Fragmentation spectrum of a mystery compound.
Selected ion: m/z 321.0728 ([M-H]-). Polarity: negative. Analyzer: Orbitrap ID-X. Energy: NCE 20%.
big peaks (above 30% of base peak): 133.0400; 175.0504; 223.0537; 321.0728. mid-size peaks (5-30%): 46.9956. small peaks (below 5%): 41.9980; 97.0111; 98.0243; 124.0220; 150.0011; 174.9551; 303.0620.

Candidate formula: C15H18N2O2S2
Connectivity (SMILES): CSc1ncccc1C(=O)NCC(C)(O)Cc1ccsc1
Putative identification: N-{2-hydroxy-2-[(thiophen-3-yl)methyl]propyl}-2-(methylsulfanyl)pyridine-3-carboxamide
